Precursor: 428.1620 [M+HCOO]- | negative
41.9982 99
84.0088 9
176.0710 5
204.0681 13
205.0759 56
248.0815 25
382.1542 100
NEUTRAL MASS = 383.1634
FORMULA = C24H21N3O2
SMILES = O=C(NC(CO)Cc1ccccc1)c1cc(-c2ccncc2)nc2ccccc12
INSTRUMENT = Orbitrap ID-X, MSn scans merged into one pseudo-MS2
COLLISION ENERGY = merged NCE 15/20/40/60
